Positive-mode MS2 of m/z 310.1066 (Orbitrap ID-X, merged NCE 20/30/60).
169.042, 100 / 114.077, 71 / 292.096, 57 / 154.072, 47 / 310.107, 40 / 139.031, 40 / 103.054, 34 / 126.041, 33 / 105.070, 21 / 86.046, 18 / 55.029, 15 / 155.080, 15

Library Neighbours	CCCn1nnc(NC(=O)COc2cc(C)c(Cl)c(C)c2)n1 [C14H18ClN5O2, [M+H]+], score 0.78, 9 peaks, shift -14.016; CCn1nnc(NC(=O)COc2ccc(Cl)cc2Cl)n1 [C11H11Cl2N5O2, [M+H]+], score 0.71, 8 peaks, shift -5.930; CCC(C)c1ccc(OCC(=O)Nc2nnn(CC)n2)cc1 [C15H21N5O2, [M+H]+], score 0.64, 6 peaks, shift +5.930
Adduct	[M+H]+
Candidate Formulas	C13H16ClN5O2 (+0.2 ppm), C11H12FN7O3 (+2.5 ppm), C10H17ClFN5O3 (-3.5 ppm), C12H20ClNO6 (+4.6 ppm); 24 CHNOPSFCl formulas within 5 ppm
Formula	C13H16ClN5O2
Precursor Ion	C13H17ClN5O2+
Fragments	292.096 C13H15ClN5O+; 169.042 C9H10ClO+; 154.072 C5H8N5O+; 139.031 C8H8Cl+; 126.041 C3H4N5O+; 114.077 C3H8N5+; 105.070 C8H9+; 103.054 C8H7+
Smiles	CCn1nnc(NC(=O)COc2cc(C)c(Cl)c(C)c2)n1
